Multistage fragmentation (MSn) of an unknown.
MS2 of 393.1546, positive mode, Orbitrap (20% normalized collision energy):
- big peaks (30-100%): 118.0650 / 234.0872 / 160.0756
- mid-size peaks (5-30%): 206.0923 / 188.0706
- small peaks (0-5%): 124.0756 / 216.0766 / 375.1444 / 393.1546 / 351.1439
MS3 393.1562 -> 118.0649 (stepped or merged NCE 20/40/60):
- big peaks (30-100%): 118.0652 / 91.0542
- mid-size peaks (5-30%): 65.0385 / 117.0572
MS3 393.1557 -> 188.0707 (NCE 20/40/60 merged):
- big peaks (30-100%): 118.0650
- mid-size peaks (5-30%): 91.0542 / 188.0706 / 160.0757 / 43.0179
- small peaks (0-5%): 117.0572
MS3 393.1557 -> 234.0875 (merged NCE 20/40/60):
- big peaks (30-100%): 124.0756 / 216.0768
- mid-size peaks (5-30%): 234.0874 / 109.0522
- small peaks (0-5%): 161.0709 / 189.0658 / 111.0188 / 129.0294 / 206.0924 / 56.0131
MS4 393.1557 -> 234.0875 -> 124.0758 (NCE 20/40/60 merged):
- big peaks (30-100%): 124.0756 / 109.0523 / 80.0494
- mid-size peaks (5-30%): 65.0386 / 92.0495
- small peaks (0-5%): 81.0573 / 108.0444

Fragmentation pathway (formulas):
C21H21N4O4+ -(C13H13N3O4)-> C8H8N+
C21H21N4O4+ -(C10H9NO)-> C11H12N3O3+ -(C4H2N2O2)-> C7H10NO+
1. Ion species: [M+H]+
2. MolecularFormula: C21H20N4O4
3. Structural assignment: COc1ccccc1NC(=O)Cc1noc(C2Cc3ccccc3N2C(C)=O)n1
